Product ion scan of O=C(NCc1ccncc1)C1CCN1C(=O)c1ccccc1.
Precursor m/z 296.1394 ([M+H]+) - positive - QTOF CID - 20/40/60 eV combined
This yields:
77.039 41% [C6H5+] | 80.050 26% [C5H6N+] | 92.050 3% [C6H6N+] | 93.057 5% [C6H7N+] | 105.034 100% [C7H5O+] | 107.061 43% [C6H7N2+] | 147.093 3% [C9H11N2+] | 160.076 29% [C10H10NO+] | 175.087 4% [C10H11N2O+] | 188.071 4% [C11H10NO2+] | 193.097 5% | 296.140 48% [C17H18N3O2+]
CCS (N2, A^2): 175.7
